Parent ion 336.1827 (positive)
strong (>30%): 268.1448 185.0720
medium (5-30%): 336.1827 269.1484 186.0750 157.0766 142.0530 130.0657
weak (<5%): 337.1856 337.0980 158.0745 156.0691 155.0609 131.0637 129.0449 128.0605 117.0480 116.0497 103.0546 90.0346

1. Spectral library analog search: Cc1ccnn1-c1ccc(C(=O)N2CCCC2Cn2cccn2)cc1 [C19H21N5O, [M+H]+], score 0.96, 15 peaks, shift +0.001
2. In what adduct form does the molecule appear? [M+H]+
3. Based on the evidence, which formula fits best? C19H21N5O
4. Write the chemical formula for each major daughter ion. 268.1448 C16H18N3O+; 185.0720 C11H9N2O+; 157.0766 C10H9N2+; 142.0530 C9H6N2+; 130.0657 C9H8N+
5. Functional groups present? amide; benzene ring; pyrrolidine; pyrazole
6. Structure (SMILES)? Cc1cnn(-c2ccc(C(=O)N3CCCC3Cn3cccn3)cc2)c1
7. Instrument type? Bruker timsTOF Pro 2
8. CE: 20/40/60 eV combined
9. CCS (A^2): 187.2
